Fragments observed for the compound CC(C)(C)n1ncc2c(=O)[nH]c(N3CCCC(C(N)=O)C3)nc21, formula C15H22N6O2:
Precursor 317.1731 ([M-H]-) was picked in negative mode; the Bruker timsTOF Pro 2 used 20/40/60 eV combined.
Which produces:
98.0617 [4]; 133.0155 [12]; 149.0343 [15]; 150.0422 [26]; 162.0416 [5]; 176.0585 [3]; 206.1046 [62]; 218.1052 [9]; 232.1195 [3]; 317.1736 [100]
Ion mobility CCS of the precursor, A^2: 179.5
